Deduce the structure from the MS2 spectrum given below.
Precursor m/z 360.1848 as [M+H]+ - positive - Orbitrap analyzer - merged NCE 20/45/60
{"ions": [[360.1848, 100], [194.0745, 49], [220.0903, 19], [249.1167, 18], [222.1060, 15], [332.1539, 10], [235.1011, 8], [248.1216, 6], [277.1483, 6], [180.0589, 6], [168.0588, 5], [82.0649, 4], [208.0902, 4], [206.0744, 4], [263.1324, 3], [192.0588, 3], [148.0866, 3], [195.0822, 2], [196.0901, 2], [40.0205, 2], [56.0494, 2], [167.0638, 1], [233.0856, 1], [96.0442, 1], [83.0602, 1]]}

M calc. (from [M+H]+): 360.1848 - 1.0073 = 359.1775 Da
Elemental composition C18H25N5OS (-1.3 ppm, RDBE 9), picked from 25 formulas within 5 ppm.
Given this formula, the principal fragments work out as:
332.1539 C16H22N5OS+, loss of ethylene (C2H4)
277.1483 C14H21N4S+, loss of C4H5NO
249.1167 C12H17N4S+, loss of C6H9NO
248.1216 C13H18N3S+, loss of C5H8N2O
235.1011 C11H15N4S+, loss of C7H11NO
222.1060 C11H16N3S+, loss of C7H10N2O
220.0903 C11H14N3S+, loss of C7H12N2O
194.0745 C9H12N3S+, loss of C9H14N2O
180.0589 C8H10N3S+, loss of C10H16N2O
Record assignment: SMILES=C1CC(c2cc(N3CCN(Cc4cc(C)on4)CC3)nc(SC)n2)C1; formula=C18H25N5OS
